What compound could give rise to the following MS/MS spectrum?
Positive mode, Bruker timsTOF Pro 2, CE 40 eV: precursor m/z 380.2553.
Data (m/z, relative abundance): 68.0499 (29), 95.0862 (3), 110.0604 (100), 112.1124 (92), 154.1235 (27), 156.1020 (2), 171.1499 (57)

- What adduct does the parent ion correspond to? [M+H]+
- What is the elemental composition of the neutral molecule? C20H33N3O4
- Report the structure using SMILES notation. CC(C)(C)OC(=O)NC1(C(=O)N(C)Cc2c(C)noc2C)CCC(C)CC1
